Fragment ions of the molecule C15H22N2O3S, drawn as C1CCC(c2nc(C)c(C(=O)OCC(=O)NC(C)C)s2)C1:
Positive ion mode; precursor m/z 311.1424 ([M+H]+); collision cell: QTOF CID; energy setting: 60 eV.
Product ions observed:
# ProductMz,Intensity,annotation
100.022,0.196,C4H6NS+
144.012,0.252,C5H6NO2S+
157.020,0.413,C6H7NO2S+
168.085,0.242,C9H14NS+
170.028,0.316,C7H8NO2S+
183.036,0.351,C8H9NO2S+
212.075,1.000,C10H14NO2S+
Ion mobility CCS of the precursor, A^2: 181.1
